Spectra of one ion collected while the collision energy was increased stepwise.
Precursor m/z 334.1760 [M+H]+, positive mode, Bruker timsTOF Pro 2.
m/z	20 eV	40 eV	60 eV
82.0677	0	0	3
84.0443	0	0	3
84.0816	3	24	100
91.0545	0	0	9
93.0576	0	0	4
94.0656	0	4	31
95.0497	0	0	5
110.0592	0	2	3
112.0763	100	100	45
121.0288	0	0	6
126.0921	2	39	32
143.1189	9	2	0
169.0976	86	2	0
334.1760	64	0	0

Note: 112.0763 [C6H10NO+] is the top peak at low CE, replaced by 84.0816 [C5H10N+] once the energy is high.
{"fragments": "169.0976 C8H13N2O2+; 126.0921 C7H12NO+; 112.0763 C6H10NO+; 94.0656 C6H8N+; 84.0816 C5H10N+", "formula": "C17H23N3O4", "smiles": "c1ccc2c(c1)OCC(CNC(=O)N1CCC(C(=O)NC)CC1)O2", "name": "N1-[(2,3-dihydro-1,4-benzodioxin-2-yl)methyl]-N4-methylpiperidine-1,4-dicarboxamide"}
